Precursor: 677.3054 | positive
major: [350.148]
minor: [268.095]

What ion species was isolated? [2M+Na]+
What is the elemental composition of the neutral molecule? C18H21N3O3
Resolved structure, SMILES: Cc1cccc(C(=O)N2CCOC(C)C2c2nc(C3CC3)no2)c1
Title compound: (2R,3S)-3-(3-cyclopropyl-1,2,4-oxadiazol-5-yl)-2-methyl-4-(3-methylbenzoyl)morpholine
MS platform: Bruker timsTOF Pro 2
CE: stepped 20/40/60 eV
CCS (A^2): 257.6
